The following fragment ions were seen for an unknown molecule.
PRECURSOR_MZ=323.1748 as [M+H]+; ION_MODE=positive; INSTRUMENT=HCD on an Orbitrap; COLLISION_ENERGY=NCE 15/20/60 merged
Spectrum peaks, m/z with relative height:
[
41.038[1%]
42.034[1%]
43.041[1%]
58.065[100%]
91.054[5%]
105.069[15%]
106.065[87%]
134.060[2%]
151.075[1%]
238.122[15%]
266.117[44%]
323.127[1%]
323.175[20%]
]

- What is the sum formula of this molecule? C20H22N2O2
- Assigned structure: O=C(CCc1ccccc1)Nc1ccc(CC(=O)NC2CC2)cc1
